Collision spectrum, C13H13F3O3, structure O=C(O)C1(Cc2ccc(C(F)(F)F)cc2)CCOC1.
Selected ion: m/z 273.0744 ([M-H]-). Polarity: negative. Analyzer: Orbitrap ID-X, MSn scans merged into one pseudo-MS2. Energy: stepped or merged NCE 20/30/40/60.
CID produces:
139.0551, 54 (C11H7-)
159.0423, 83 (C8H6F3-)
177.0518, 280 (C11H7F2-)
179.0674, 26 (C11H9F2-)
197.0579, 1000 (C11H8F3-)
199.0735, 715 (C11H10F3-)
273.0737, 453 (C13H12F3O3-)
